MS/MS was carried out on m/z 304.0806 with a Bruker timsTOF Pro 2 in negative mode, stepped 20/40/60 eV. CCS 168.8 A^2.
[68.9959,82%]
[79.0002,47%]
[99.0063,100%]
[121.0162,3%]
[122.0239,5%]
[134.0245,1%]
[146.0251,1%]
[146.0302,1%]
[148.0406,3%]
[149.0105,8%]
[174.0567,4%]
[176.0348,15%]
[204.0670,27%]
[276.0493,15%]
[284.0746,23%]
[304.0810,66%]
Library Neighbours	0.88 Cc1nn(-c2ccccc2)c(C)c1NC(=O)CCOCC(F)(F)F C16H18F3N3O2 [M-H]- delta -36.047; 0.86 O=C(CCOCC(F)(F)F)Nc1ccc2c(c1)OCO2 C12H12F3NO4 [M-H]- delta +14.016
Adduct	[M-H]-
Formula	C13H14F3NO4
Fragments	284.0746 C13H12F2NO4-; 276.0493 C11H9F3NO4-; 204.0670 C11H10NO3-; 176.0348 C9H6NO3-; 122.0239 C6H4NO2-; 99.0063 C2H2F3O-; 79.0002 C2HF2O-; 68.9959 CF3-
Rdbe	6
Smiles	O=C(CCOCC(F)(F)F)Nc1ccc2c(c1)OCCO2
